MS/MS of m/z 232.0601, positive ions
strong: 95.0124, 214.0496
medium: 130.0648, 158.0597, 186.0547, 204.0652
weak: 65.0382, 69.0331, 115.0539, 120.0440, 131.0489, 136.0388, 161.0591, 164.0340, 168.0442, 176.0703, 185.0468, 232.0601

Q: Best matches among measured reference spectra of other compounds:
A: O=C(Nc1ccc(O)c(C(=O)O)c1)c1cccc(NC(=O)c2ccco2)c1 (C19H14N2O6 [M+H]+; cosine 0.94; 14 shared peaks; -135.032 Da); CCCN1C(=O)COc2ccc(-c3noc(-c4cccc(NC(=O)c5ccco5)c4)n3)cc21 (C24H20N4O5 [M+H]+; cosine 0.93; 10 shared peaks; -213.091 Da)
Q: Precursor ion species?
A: [M+H]+
Q: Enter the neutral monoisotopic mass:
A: 231.0532
Q: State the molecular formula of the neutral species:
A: C12H9NO4
Q: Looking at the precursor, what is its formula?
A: C12H10NO4+
Q: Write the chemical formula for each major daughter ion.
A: 214.0496 C12H8NO3+, 204.0652 C11H10NO3+, 186.0547 C11H8NO2+, 158.0597 C10H8NO+, 95.0124 C5H3O2+
Q: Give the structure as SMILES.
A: O=C(O)c1cccc(NC(=O)c2ccco2)c1
Q: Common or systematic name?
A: 3-(furan-2-amido)benzoic acid
Q: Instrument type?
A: Orbitrap ID-X
Q: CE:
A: 30% (normalized)
